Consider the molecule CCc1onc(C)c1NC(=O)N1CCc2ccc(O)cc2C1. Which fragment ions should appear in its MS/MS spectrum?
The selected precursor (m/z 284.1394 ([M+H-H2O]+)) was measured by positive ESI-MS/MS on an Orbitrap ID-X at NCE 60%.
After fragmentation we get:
Dominant: 122.071 [C6H8N3+]
Intermediate: 105.070 [C8H9+], 135.080 [C9H11O+], 95.060 [C5H7N2+], 79.054 [C6H7+], 103.054 [C8H7+]
Minor: 120.057 [C8H8O+], 95.049 [C6H7O+]
